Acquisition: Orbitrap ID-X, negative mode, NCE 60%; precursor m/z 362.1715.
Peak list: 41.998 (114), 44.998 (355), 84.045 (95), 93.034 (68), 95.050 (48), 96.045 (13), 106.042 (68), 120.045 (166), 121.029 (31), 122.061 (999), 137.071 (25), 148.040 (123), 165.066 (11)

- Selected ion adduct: [M+HCOO]-
- Determine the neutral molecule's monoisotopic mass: 317.1739
- Ion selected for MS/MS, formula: C18H24N3O5-
- Main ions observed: 148.040 C8H6NO2-, 122.061 C7H8NO-, 120.045 C7H6NO-
- Assignment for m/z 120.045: C7H6NO-
- Precursor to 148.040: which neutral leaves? C10H18N2O3
- Motif-indicating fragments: 41.998 = cyanate
- Formula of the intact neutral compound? C17H23N3O3
- How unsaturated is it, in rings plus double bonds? 8
- Present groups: amide; phenol; urea; benzene ring; piperidine
- Annotated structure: O=C(NCc1cccc(O)c1)NC1CCN(C(=O)C2CC2)CC1
